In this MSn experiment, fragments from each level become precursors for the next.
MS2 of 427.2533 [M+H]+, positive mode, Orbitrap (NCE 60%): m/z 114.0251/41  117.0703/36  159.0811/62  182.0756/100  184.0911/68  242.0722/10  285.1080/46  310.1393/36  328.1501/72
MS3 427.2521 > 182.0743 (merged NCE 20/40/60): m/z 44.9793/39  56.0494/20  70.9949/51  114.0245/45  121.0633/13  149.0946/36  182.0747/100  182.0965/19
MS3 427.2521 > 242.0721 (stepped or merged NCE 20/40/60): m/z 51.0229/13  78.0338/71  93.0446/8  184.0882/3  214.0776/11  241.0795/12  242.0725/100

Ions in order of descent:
C24H35N4OS+ -(C16H23NO)-> C8H12N3S+
Formula	C24H34N4OS
Smiles	CC1CCN(Cc2csc(N3CCN(C(=O)CCCc4ccccc4)CC3)n2)CC1
Name	1-(4-{4-[(4-METHYLPIPERIDIN-1-YL)METHYL]-1,3-THIAZOL-2-YL}PIPERAZIN-1-YL)-4-PHENYLBUTAN-1-ONE
